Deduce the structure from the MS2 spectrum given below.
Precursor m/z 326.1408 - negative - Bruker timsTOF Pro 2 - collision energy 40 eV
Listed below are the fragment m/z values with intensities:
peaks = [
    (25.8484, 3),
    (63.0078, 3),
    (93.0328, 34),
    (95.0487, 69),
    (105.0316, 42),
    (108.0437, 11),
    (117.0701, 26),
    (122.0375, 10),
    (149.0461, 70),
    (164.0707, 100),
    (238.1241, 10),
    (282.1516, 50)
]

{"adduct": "[M-H]-", "formula": "C19H21NO4", "smiles": "Cc1cc(C(=O)N2CCC(C(=O)O)(c3ccccc3)CC2)c(C)o1"}
